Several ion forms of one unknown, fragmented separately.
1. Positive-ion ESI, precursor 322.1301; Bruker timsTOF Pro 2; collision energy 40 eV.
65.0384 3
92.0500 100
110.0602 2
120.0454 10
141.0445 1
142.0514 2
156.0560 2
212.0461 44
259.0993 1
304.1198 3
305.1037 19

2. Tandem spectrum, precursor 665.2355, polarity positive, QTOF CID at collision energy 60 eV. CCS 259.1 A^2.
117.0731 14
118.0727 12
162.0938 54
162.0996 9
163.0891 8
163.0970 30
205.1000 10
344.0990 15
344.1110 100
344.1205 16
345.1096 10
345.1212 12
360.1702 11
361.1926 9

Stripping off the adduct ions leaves 321.1228 from 322.1301 as [M+H]+, 321.1231 from 665.2355 as [2M+Na]+.
MolecularFormula: C17H15N5O2
Which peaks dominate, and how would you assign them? from the [M+H]+ precursor, 305.1037 C17H13N4O2+, 304.1198 C17H14N5O+, 212.0461 C11H6N3O2+, 120.0454 C7H6NO+, 92.0500 C6H6N+
Molecular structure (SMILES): Cc1cccc(C(=O)Nc2ccc(-n3ccc(C(N)=O)n3)cc2)n1
